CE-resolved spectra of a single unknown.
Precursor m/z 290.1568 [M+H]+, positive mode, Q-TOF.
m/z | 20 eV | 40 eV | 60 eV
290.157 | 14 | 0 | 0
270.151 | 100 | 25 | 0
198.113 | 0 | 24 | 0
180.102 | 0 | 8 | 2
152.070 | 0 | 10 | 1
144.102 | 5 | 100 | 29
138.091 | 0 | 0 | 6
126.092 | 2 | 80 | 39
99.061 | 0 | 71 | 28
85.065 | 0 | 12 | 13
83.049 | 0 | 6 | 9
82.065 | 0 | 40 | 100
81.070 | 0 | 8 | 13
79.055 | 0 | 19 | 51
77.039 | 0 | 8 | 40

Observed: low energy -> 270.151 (C14H21FNO3+) base peak; high energy -> 82.065 (C5H8N+) base peak.
Formula: C14H21F2NO3
Smiles: C1CC(F)(F)CCC1C(=O)N1CCC(CC(=O)O)CC1
